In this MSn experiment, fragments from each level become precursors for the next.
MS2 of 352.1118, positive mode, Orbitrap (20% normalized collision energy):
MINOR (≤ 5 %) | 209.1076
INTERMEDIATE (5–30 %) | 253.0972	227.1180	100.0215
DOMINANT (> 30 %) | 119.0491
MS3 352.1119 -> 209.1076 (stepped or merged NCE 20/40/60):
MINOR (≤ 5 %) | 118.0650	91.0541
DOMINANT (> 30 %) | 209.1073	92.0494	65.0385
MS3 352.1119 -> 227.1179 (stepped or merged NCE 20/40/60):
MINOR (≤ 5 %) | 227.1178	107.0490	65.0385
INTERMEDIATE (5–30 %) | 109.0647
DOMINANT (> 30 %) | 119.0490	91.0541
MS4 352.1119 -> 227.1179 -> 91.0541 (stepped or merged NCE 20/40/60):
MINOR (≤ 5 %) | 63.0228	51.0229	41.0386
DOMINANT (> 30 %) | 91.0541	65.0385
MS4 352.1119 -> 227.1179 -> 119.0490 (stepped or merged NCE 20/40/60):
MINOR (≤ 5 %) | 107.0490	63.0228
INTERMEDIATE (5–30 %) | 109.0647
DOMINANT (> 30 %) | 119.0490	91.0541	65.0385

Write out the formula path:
C19H18N3O2S+ -(C5H5NO2S)-> C14H13N2+
C19H18N3O2S+ -(C5H3NOS)-> C14H15N2O+ -(C7H8N2O)-> C7H7+
C19H18N3O2S+ -(C5H3NOS)-> C14H15N2O+ -(C6H8N2)-> C8H7O+
{"adduct": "[M+H]+", "formula": "C19H17N3O2S", "smiles": "O=C(Nc1cccs1)Nc1ccccc1NC(=O)c1ccccc1C"}
